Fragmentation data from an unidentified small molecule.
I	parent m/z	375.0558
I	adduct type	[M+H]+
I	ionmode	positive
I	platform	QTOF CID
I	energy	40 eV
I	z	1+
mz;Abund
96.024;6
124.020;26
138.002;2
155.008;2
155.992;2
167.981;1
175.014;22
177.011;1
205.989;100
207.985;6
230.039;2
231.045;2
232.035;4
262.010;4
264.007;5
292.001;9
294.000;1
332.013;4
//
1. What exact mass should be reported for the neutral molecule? 374.0483
2. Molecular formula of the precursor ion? C14H14F3N4OS2+
3. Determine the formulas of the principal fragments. 332.013 C12H9F3N3OS2+, 292.001 C12H7FN3OS2+, 262.010 C11H8N3OS2+, 205.989 C7H3F3NOS+
4. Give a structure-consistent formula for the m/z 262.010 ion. C11H8N3OS2+
5. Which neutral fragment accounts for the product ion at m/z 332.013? C2H5N
6. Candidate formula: C14H13F3N4OS2
7. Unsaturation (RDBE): 9
8. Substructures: amide, tertiary amine, thioether, pyridine, thiazole, trifluoromethyl
9. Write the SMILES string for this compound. CN1CCc2nc(NC(=O)c3cccnc3SC(F)(F)F)sc2C1
10. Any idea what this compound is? N-{5-methyl-4H,5H,6H,7H-[1,3]thiazolo[5,4-c]pyridin-2-yl}-2-[(trifluoromethyl)sulfanyl]pyridine-3-carboxamide
